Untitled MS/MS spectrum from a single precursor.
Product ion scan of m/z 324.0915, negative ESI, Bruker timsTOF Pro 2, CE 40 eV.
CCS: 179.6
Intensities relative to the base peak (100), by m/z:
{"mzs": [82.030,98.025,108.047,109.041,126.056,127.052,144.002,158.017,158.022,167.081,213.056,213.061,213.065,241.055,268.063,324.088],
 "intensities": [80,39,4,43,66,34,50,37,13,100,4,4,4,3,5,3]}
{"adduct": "[M-H]-", "precursor_ion": "C15H16ClFN3O2-", "fragments": "213.061 C10H11ClFN2-, 167.081 C8H11N2O2-, 144.002 C6H4ClFN-, 127.052 C5H7N2O2-, 126.056 C6H8NO2-, 109.041 C5H5N2O-, 98.025 C4H4NO2-, 82.030 C4H4NO-", "formula": "C15H17ClFN3O2", "rdbe": "8", "smiles": "O=C1CCC(C(=O)NC2CCN(c3ccc(Cl)c(F)c3)C2)N1"}
